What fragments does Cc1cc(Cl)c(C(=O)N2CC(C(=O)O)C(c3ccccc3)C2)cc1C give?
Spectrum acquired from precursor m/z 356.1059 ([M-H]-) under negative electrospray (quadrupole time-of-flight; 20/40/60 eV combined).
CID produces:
strong (>30%): 117.0714 356.1068
medium (5-30%): 182.0383 312.1167
weak (<5%): 115.0553
Collision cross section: 190.4
